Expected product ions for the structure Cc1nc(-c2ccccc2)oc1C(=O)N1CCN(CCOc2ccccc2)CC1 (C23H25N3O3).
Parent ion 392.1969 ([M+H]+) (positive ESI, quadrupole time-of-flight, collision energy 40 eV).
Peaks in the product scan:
high [>30%] at m/z 186.0554 [C11H8NO2+]; 158.0605 [C10H8NO+]; 130.0656 [C9H8N+].
mid [5-30%] at m/z 349.1554 [C21H21N2O3+]; 255.1133 [C15H15N2O2+]; 229.0976 [C13H13N2O2+].
low [<5%] at m/z 121.0650 [C8H9O+]; 104.0496 [C7H6N+].
CCS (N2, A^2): 206.8
